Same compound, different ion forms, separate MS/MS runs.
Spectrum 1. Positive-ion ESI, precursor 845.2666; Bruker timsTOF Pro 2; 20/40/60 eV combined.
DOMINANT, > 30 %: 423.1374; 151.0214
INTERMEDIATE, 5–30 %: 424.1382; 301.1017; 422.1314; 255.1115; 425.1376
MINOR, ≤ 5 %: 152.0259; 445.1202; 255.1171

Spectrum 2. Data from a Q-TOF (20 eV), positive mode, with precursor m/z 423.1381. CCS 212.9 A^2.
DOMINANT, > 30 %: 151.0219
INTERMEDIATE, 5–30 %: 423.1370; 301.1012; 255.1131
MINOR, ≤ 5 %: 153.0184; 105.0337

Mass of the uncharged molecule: 422.1297 from 845.2666 as [2M+H]+; 422.1308 from 423.1381 as [M+H]+.
Question: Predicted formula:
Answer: C23H22N2O4S
Question: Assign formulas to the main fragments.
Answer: from the [M+H]+ precursor, 301.1012 C16H17N2O2S+; 255.1131 C15H15N2O2+; 151.0219 C8H7OS+; 105.0337 C7H5O+
Question: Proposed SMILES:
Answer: COc1cc(NC(=O)c2cc3c(s2)CCC3)c(OC)cc1NC(=O)c1ccccc1
